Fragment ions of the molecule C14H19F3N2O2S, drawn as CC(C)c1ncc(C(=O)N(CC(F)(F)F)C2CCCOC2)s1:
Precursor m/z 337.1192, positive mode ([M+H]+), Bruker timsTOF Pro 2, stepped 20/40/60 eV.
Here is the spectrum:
S [over 30%]: m/z 337.1196 253.0622
M [5 to 30%]: m/z 113.0296 128.0533 224.0116 127.0129 112.0218 238.0379 237.0311 154.0326 126.0375
W [up to 5%]: m/z 241.0381 86.0057 125.0160 255.0589
